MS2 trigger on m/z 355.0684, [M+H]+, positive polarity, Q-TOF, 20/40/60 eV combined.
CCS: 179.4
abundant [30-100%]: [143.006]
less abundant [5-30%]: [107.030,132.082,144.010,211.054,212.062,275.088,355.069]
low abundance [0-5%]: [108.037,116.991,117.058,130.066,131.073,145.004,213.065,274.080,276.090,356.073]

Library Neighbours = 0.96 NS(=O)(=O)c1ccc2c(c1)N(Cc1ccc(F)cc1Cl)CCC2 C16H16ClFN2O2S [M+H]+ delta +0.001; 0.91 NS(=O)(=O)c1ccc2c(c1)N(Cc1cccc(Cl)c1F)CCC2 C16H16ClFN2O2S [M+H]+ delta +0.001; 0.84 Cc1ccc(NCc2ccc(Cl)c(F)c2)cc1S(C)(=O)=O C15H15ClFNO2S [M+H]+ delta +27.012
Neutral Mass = 354.0605
Candidate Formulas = C11H19ClF3O5P (+0.1 ppm), C18H20Cl2OS (-0.2 ppm), C16H16ClFN2O2S (+1.7 ppm), C13H12ClFN6O3 (-9.1 ppm); 145 CHNOPSFCl formulas within 10 ppm
Formula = C16H16ClFN2O2S
Fragments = 211.054 C9H11N2O2S+, 143.006 C7H5ClF+, 107.030 C7H4F+
Smiles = NS(=O)(=O)c1ccc2c(c1)N(Cc1ccc(Cl)c(F)c1)CCC2
